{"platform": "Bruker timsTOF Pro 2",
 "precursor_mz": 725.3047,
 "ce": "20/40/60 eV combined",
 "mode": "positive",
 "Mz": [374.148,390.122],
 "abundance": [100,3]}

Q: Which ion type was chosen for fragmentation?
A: [2M+Na]+
Q: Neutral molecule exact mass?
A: 351.1583
Q: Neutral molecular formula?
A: C20H21N3O3
